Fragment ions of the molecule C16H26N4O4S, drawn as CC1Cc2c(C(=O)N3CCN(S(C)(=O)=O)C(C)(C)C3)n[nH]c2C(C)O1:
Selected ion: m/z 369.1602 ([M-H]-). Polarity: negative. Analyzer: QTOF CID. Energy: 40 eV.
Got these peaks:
ions = [(78.9732, 0.16, "HNO2S-"), (93.9968, 1.00, "CH4NO2S-"), (107.0614, 0.26, "C6H7N2-"), (133.0768, 0.05, "C8H9N2-"), (151.0874, 0.17, "C8H11N2O-"), (161.1078, 0.06), (176.0834, 0.14, "C9H10N3O-"), (177.1032, 0.03, "C10H13N2O-"), (204.1148, 0.30, "C11H14N3O-"), (220.1098, 0.19, "C11H14N3O2-"), (247.1567, 0.14, "C13H19N4O-"), (248.1417, 0.64, "C13H18N3O2-"), (274.1582, 0.02), (291.1837, 0.19, "C15H23N4O2-")]
